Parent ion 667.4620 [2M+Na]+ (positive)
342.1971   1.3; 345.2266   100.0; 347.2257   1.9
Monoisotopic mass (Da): 322.2369
Based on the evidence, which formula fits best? C17H30N4O2
Instrument: Bruker timsTOF Pro 2
Which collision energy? 20 eV
CCS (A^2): 263.1
